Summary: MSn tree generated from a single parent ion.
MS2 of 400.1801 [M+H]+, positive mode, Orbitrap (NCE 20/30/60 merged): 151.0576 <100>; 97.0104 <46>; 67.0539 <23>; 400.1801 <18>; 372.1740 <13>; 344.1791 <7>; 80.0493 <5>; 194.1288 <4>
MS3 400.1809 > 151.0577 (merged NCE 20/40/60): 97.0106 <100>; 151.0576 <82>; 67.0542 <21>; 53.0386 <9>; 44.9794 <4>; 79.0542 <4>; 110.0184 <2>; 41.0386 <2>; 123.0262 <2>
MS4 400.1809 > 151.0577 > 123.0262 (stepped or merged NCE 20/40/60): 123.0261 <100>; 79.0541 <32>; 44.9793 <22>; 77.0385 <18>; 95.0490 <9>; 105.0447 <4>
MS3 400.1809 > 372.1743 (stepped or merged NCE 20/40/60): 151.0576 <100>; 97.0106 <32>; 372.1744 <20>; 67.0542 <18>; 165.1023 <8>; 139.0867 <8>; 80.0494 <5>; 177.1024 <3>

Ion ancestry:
C20H26N5O2S+ -(C11H15N5O2)-> C9H11S+ -(C2H4)-> C7H7S+
C20H26N5O2S+ -(N2)-> C20H26N3O2S+
Write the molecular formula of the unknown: C20H25N5O2S. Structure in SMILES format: O=C1CCCN1Cc1cn(C2CN(C(=O)C3(c4cccs4)CCCC3)C2)nn1.
